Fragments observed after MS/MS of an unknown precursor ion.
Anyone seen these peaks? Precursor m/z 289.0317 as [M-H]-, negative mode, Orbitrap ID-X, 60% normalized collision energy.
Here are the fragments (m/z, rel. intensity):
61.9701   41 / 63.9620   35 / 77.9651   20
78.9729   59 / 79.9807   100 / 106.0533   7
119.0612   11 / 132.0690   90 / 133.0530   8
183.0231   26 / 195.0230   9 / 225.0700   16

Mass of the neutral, [M-H]- basis: 289.0317 + 1.0073 = 290.0390 Da
The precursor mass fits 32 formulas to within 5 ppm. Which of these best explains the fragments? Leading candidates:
C10H14N2O4S2 -1.8 ppm, 100%
C8H8F2N6O2S -2.7 ppm, 100%
C9H12FN4O2PS -4.4 ppm, 100%
Tied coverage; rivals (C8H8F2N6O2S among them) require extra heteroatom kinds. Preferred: C10H14N2O4S2, -1.8 ppm, RDBE 5.
Reading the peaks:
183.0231 C7H7N2O2S-, loss of C3H6O2S
79.9807 H2NO2S-, loss of C10H11NO2S
78.9729 HNO2S-, loss of C10H12NO2S
63.9620 O2S-, loss of C10H13N2O2S
61.9701 NOS-, loss of C10H13NO3S
Parts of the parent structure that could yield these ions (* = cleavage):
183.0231 *CN(*)c1ccc(S(N)(=O)=O)cc1
79.9807 *S(N)(=O)=O
78.9729 *S(N)(=O)=O
Name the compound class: Benzene and substituted derivatives / Sulfanilides
Confirmed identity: sultiame, C10H14N2O4S2, NS(=O)(=O)c1ccc(N2CCCCS2(=O)=O)cc1
